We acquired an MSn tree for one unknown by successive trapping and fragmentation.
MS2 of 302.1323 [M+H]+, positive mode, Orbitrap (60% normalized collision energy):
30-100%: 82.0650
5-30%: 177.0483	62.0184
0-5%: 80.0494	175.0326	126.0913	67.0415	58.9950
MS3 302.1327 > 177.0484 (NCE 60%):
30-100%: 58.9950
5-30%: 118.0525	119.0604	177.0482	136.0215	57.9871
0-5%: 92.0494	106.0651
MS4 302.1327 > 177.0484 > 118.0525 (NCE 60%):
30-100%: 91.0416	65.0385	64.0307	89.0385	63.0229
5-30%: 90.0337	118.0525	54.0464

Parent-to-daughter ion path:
C16H20N3OS+ -(C7H11NO)-> C9H9N2S+
formula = C16H19N3OS
smiles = O=C(CCC1CCNC1)Nc1ccc(-c2nccs2)cc1
